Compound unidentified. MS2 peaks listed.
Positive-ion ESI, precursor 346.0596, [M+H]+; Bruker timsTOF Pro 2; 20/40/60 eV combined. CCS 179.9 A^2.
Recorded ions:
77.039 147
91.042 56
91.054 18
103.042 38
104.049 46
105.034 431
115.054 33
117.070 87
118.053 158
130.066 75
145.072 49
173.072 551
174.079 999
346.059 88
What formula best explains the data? C16H12ClN3O4. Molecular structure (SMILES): CC(Oc1ccc([N+](=O)[O-])cc1Cl)c1nnc(-c2ccccc2)o1.
